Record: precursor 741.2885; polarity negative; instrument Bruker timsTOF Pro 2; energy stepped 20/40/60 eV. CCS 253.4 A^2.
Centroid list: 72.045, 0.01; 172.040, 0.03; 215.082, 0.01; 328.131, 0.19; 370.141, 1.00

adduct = [2M-H]-
neutral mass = 371.1481
fragments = 370.141 C19H20N3O5-; 328.131 C17H18N3O4-
formula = C19H21N3O5
rdbe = 11
groups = carboxylic acid; amide; benzene ring; pyridine; morpholine
smiles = O1CCN(C(=O)c2ccc3ncccc3c2)CC1CN(CC(=O)O)C(C)=O
name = 2-(N-{[4-(quinoline-6-carbonyl)morpholin-2-yl]methyl}acetamido)acetic acid
